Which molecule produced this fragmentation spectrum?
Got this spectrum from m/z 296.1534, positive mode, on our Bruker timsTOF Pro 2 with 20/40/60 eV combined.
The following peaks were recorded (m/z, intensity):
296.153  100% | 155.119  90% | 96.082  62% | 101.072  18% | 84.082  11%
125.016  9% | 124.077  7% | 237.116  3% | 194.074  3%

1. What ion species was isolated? [M+H]+
2. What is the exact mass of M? 295.1451
3. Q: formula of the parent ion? C15H23ClN3O+
4. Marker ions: 125.016 = chlorobenzyl, 84.082 = tetrahydropyridinium (piperidine type)
5. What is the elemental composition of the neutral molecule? C15H22ClN3O
6. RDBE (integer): 6
7. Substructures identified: amide; secondary amine; tertiary amine; benzene ring; piperidine; aryl chloride
8. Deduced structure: CNC(=O)CN1CCC(NCc2ccccc2Cl)CC1
